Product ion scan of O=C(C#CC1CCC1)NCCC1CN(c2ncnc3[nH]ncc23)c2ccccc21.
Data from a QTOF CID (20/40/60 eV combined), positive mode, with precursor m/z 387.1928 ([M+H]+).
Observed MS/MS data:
mass/charge	Intensity	Ion
77.0395	5	C6H5+
79.0187	13	C5H3O+
107.0497	3	C7H7O+
130.0662	3	C9H8N+
223.0866	5	C14H11N2O+
236.0938	20	C13H10N5+
250.1090	3	C14H12N5+
262.1093	3	C15H12N5+
264.1251	9	C15H14N5+
307.1309	5	C16H15N6O+
359.1622	45	C20H19N6O+
387.1947	100	C22H23N6O+
